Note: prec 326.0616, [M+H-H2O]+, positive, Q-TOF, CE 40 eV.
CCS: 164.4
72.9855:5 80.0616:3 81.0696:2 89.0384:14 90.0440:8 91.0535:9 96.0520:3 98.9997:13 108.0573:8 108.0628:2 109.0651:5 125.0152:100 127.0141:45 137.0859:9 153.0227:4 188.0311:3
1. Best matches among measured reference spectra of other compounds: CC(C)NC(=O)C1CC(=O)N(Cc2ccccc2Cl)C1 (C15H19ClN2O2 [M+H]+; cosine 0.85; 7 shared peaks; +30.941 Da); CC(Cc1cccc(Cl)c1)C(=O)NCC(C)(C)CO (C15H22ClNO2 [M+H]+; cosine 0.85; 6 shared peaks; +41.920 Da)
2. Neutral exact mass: 343.0645
3. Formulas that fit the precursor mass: C15H18ClNO4S (+1.1 ppm), C9H10F5N7S (+3.0 ppm), C8H15ClFN7O3S (+5.6 ppm), C7H17Cl2F2N5O4 (+6.8 ppm), C16H16F3NS2 (-8.0 ppm); 98 CHNOPSFCl formulas within 10 ppm
4. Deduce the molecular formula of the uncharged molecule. C15H18ClNO4S
5. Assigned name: 6-(2-chloro-6-methylbenzenesulfonyl)-6-azaspiro[2.5]octane-1-carboxylic acid
6. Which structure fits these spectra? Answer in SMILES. Cc1cccc(Cl)c1S(=O)(=O)N1CCC2(CC1)CC2C(=O)O
